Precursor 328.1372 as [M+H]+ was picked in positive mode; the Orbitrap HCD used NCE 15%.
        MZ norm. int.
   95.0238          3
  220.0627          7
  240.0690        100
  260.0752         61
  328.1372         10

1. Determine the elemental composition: C14H16F3N5O
2. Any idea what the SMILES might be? N(C(=O)c1ccnn1C1CCCC1)c1cn(C)nc1C(F)(F)F
